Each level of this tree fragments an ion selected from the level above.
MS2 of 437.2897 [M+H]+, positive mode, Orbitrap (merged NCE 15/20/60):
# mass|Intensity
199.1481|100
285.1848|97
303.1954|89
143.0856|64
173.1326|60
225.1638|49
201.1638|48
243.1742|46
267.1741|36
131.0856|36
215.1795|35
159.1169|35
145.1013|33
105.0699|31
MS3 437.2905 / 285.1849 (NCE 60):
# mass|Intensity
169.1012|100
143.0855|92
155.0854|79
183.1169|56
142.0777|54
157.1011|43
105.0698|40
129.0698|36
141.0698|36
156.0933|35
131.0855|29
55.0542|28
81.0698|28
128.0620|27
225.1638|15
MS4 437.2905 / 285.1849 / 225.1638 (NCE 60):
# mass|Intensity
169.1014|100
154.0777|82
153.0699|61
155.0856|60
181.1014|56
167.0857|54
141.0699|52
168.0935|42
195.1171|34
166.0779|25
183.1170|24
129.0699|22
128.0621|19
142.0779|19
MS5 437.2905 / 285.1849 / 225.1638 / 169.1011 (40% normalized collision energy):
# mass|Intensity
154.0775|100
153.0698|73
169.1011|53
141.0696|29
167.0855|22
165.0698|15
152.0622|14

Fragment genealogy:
C25H41O6+, minus C6H16O4 gives C19H25O2+, minus C2H4O2 gives C17H21+, minus C4H8 gives C13H13+
1. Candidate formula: C25H40O6
2. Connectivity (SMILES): CCC(C)(C)C(=O)OC1CC(C)C=C2C=CC(C)C(CCC(O)CC(O)CC(=O)O)C21
3. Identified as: Simvastatin acid
